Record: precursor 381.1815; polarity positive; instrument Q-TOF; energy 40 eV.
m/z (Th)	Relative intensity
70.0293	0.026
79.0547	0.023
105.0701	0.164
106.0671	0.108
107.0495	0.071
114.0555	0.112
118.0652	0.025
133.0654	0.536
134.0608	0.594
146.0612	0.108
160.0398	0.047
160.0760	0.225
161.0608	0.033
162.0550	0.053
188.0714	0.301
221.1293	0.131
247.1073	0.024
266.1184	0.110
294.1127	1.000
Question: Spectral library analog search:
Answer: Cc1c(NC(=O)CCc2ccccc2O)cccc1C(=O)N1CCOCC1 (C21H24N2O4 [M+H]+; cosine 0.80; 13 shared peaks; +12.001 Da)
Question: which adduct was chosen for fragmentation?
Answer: [M+H]+
Question: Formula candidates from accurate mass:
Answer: C15H29F4O4P (+0.7 ppm), C22H24N2O4 (+1.6 ppm), C23H25FN2S (+5.2 ppm), C16H33N2O2PS2 (+5.6 ppm); 85 CHNOPSFCl formulas within 10 ppm
Question: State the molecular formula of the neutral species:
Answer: C22H24N2O4
Question: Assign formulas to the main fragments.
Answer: 294.1127 C18H16NO3+; 221.1293 C12H17N2O2+; 188.0714 C11H10NO2+; 160.0760 C10H10NO+; 134.0608 C8H8NO+; 133.0654 C9H9O+; 114.0555 C5H8NO2+; 105.0701 C8H9+
Question: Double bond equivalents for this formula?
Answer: 12
Question: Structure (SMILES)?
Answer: Cc1c(NC(=O)C2COc3ccccc3C2)cccc1C(=O)N1CCOCC1
